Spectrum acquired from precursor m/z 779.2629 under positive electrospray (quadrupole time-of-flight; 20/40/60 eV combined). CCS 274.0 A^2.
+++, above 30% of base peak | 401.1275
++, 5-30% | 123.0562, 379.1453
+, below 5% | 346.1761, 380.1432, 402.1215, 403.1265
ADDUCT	[2M+Na]+
NEUTRAL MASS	378.1362
FORMULA	C17H22N4O4S
FRAGMENTS	123.0562 C6H7N2O+
SMILES	COc1ccc(S(=O)(=O)N2CCN(C(=O)c3cnn(C)c3C)CC2)cc1
NAME	1-(1,5-dimethyl-1H-pyrazole-4-carbonyl)-4-(4-methoxybenzenesulfonyl)piperazine
